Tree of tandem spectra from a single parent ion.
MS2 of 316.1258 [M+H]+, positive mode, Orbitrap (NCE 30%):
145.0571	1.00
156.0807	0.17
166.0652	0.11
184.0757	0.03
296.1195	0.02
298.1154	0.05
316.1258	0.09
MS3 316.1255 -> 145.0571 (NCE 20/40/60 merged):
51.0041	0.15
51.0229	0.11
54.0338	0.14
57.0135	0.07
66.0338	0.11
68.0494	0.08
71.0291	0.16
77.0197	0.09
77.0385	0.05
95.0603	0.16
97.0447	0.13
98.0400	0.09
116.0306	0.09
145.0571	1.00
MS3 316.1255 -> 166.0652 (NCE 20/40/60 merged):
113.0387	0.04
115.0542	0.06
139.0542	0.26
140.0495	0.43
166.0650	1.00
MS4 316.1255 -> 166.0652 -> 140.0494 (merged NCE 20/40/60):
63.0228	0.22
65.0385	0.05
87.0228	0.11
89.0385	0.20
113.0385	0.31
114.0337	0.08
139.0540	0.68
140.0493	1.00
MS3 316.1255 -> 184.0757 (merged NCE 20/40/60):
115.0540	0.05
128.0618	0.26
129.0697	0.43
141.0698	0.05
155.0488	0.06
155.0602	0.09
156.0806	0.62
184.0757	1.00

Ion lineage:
C17H16F2N3O+ -(C11H9NO)-> C6H7F2N2+
C17H16F2N3O+ -(C5H8F2N2O)-> C12H8N+ -(C2H2)-> C10H6N+
C17H16F2N3O+ -(C5H6F2N2)-> C12H10NO+
{"formula": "C17H15F2N3O", "smiles": "Cc1cc(C(F)F)nn1CC(=O)Nc1cccc2ccccc12"}
